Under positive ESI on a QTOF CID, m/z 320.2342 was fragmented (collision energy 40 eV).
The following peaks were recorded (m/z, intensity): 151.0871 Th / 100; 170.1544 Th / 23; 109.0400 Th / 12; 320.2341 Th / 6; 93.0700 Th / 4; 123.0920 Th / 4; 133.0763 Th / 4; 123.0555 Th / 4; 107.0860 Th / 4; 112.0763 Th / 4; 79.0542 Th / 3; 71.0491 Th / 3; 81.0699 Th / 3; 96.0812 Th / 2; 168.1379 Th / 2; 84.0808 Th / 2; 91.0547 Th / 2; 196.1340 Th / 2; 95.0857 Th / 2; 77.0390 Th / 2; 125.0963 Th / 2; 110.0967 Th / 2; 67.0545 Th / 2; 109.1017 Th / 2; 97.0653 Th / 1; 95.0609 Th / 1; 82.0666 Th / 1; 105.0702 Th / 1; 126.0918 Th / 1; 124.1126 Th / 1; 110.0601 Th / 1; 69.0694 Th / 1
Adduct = [M+H]+
Formula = C18H29N3O2
Smiles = Cc1n[nH]c(C(C)C)c1C(=O)N1CCC(C2CCCOC2)CC1
Name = 1-[3-methyl-5-(propan-2-yl)-1H-pyrazole-4-carbonyl]-4-(oxan-3-yl)piperidine
